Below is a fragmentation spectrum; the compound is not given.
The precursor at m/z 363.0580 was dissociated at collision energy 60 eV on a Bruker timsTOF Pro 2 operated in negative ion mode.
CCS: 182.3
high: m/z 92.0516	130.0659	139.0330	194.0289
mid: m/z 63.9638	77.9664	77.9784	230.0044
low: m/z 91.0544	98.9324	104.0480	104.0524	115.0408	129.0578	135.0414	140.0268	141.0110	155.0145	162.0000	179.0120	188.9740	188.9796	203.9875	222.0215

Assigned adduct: [M-H]-. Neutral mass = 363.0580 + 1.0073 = 364.0653 Da.
Of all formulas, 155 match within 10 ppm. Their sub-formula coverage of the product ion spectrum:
C12H14F2N4O5S -0.1 ppm, 99%
C17H17ClN2O3S +1.2 ppm, 99%
C13H18FN2O5PS -1.5 ppm, 99%
C16H17N2O4PS +1.7 ppm, 99%
C14H18ClFN2O4S -1.9 ppm, 100%
While C17H17ClN2O3S and C14H18ClFN2O4S explain an equal share of the peaks, the assignment goes to C17H17ClN2O3S (+1.2 ppm, RDBE 10).
Assign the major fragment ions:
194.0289 C9H8NO2S-, loss of C8H8ClNO
130.0659 C9H8N-, loss of C8H8ClNO3S
92.0516 C6H6N-, loss of C11H10ClNO3S
77.9784 CH2O2S-, loss of C16H14ClN2O
77.9664 NO2S-, loss of C17H16ClNO
Proposed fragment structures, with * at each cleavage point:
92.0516 *N(*)c1ccccc1
77.9664 *NS(*)(=O)=O
The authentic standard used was 2-chloro-3-methyl-N-(2-oxo-1-phenylpyrrolidin-3-yl)benzene-1-sulfonamide, C17H17ClN2O3S, SMILES Cc1cccc(S(=O)(=O)NC2CCN(c3ccccc3)C2=O)c1Cl.
